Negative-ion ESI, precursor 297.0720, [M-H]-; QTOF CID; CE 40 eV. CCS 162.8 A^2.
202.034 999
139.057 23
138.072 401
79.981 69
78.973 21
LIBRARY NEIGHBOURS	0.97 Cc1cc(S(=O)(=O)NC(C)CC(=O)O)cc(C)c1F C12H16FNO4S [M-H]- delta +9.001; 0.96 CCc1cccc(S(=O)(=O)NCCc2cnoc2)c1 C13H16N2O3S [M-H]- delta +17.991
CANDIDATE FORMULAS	C13H15FN2O3S (+1.8 ppm), C10H20Cl2N4S (+2.4 ppm), C8H16ClFN6OS (+4.7 ppm); 52 CHNOPSFCl formulas within 10 ppm
FORMULA	C13H15FN2O3S
FRAGMENTS	202.034 C8H9FNO2S-; 79.981 H2NO2S-
GROUPS	sulfonamide, benzene ring, aryl fluoride
SMILES	Cc1cc(S(=O)(=O)NCCc2cnoc2)cc(C)c1F
NAME	4-fluoro-3,5-dimethyl-N-[2-(1,2-oxazol-4-yl)ethyl]benzene-1-sulfonamide
